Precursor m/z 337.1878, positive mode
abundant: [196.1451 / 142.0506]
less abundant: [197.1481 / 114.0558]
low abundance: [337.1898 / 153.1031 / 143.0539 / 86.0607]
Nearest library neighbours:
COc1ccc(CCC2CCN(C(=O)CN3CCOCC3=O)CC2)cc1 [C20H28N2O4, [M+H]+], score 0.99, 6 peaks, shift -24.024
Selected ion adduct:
[M+H]+
Deduce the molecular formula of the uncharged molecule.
C16H24N4O4
MS2 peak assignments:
196.1451 C10H18N3O+, 153.1031 C8H13N2O+, 142.0506 C6H8NO3+, 114.0558 C5H8NO2+
Note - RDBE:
7
Please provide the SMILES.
CCc1nnc(C2CCCN(C(=O)CN3CCOCC3=O)C2C)o1
Instrument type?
Bruker timsTOF Pro 2
CE:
20 eV
Collision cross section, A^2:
173.3
